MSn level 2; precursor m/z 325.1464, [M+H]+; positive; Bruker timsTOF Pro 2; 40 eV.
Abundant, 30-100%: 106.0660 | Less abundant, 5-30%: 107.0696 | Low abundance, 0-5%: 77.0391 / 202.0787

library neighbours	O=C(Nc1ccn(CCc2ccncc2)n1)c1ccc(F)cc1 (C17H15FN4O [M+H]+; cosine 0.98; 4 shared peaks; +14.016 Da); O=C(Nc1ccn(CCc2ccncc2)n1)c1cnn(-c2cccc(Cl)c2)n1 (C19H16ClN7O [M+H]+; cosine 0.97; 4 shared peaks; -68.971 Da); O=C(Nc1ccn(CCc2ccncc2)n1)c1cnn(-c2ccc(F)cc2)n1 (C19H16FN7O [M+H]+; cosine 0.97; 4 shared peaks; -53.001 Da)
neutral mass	324.1386
formula	C18H17FN4O
groups	amide, benzene ring, pyridine, pyrazole, aryl fluoride
smiles	Cc1ccc(C(=O)Nc2ccn(CCc3ccncc3)n2)cc1F
